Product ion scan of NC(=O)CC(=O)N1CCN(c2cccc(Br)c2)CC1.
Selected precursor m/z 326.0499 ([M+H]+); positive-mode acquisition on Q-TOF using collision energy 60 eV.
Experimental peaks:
117.058; 37 [C8H7N+] / 118.065; 86 [C8H8N+] / 119.073; 42 [C8H9N+] / 132.081; 100 [C9H10N+] / 154.950; 25 [C6H4Br+] / 181.960; 36 [C7H5BrN+] / 197.992; 31 [C8H9BrN+] / 225.002; 29 [C9H10BrN2+]
